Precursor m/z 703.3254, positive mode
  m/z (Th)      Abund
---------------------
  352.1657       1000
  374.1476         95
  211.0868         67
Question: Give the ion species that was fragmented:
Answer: [2M+H]+
Question: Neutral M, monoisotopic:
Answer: 351.1583
Question: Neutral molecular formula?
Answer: C20H21N3O3
Question: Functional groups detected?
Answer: lactone, amide, aniline nitrogen, benzene ring, pyridine, pyrrolidine
Question: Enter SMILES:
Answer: CN(c1ccccc1)c1ccc(C(=O)N2CCCC23CCOC3=O)cn1
Question: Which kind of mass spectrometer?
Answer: Bruker timsTOF Pro 2
Question: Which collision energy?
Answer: stepped 20/40/60 eV
Question: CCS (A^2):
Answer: 258.6
